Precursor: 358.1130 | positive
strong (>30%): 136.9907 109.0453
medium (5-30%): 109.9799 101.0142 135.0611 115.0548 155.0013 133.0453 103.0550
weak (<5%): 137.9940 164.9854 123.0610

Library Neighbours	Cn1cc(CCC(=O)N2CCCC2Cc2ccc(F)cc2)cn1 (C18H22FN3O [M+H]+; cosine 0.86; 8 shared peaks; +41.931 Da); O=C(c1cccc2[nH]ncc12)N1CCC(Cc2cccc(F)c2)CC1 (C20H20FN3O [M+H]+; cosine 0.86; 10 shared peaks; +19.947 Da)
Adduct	[M+H]+
Formula	C19H17ClFN3O
Precursor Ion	C19H18ClFN3O+
Diagnostic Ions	109.0453 = fluorobenzyl
Smiles	N#Cc1cnc(C(=O)N2CCCC(c3ccc(F)cc3)CC2)c(Cl)c1
Instrument	Bruker timsTOF Pro 2
Collision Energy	60 eV
